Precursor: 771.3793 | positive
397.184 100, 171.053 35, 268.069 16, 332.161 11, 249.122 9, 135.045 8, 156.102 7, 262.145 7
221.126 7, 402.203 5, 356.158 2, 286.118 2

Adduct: [2M+Na]+
Formula: C19H26N4O4
Precursor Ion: C38H52N8NaO8+
Fragments: 397.184 C19H26N4NaO4+; 332.161 C17H22N3O4+; 268.069 C12H11N3NaO3+; 171.053 C8H8N2NaO+; 156.102 C8H14NO2+
Smiles: COc1ccccc1-c1noc(C(C)NC(=O)N2CCC(C(C)O)CC2)n1
Name: 4-(1-hydroxyethyl)-N-{1-[3-(2-methoxyphenyl)-1,2,4-oxadiazol-5-yl]ethyl}piperidine-1-carboxamide
Instrument: Bruker timsTOF Pro 2
Collision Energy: 60 eV
Ccs: 269.9
